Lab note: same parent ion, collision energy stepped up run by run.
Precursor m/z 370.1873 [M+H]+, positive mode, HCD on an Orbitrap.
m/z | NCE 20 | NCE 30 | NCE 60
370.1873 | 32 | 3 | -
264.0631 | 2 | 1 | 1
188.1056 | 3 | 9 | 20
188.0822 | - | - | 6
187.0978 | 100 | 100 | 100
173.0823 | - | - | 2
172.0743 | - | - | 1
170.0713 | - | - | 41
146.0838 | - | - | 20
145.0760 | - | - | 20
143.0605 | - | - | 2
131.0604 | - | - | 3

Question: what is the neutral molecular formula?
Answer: C19H23N5O3
Question: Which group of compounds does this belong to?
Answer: Organoheterocyclic compounds > Diazanaphthalenes > Benzodiazines
Question: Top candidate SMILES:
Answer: COc1cc(NCc2ccc3nc(N)nc(N)c3c2C)cc(OC)c1OC
Question: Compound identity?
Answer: trimetrexate
